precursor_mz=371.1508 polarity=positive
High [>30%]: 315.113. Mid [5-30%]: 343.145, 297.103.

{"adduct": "[M+H]+", "candidate_formulas": "C15H23F4N2O2P (+0.5 ppm), C19H19FN4O3 (-1.6 ppm), C19H22ClF3N2 (+3.1 ppm), C9H20ClF5N8 (+4.2 ppm); 45 CHNOPSFCl formulas within 5 ppm", "formula": "C19H19FN4O3", "precursor_ion": "C19H20FN4O3+", "groups": "ester; benzene ring; pyridine; aryl fluoride", "smiles": "CCOC(=O)c1cn(CC)c2cc(-n3cc(C4CC4)nn3)c(F)cc2c1=O", "instrument": "Orbitrap ID-X", "collision_energy": "20% (normalized)"}
